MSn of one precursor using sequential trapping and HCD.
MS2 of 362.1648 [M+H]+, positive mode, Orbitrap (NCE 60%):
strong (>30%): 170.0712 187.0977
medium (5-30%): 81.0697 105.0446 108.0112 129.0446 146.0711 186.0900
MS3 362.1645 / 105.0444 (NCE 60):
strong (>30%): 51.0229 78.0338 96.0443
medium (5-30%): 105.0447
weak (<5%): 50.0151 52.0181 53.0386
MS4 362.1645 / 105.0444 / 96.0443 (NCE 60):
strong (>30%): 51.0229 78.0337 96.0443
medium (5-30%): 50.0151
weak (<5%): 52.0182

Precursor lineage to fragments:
C17H24N5O2S+, minus C11H19N3O2S gives C6H5N2+
FORMULA: C17H23N5O2S
SMILES: Cc1nc(NC2CCCC2CNS(C)(=O)=O)cc(-c2ccccn2)n1
